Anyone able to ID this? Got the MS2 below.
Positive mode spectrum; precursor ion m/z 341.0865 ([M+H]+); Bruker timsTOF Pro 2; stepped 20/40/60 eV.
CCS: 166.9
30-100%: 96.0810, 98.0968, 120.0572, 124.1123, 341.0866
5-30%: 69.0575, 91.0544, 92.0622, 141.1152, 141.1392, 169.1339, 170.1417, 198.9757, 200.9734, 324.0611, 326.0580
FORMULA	C15H21BrN2O2
GROUPS	amide; primary amine; benzene ring; piperidine; aryl bromide
SMILES	CC(Oc1ccccc1Br)C(=O)N1CCC(CN)CC1
